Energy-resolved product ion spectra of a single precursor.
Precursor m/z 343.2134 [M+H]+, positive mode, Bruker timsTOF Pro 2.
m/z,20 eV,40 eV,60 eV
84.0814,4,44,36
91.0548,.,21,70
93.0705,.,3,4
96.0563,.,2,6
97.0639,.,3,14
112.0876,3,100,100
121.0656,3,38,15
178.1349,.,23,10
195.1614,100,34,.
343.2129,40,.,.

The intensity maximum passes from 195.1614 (C10H19N4+) at low energy to 112.0876 (C5H10N3+) at high energy.
Question: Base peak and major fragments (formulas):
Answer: 195.1614 C10H19N4+, 178.1349 C10H16N3+, 121.0656 C8H9O+, 112.0876 C5H10N3+, 97.0639 C6H9O+, 91.0548 C7H7+, 84.0814 C5H10N+
Question: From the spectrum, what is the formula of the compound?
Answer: C19H26N4O2
Question: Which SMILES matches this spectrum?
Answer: COc1ccccc1CC(=O)N1CCCCC1c1n[nH]c(C(C)C)n1
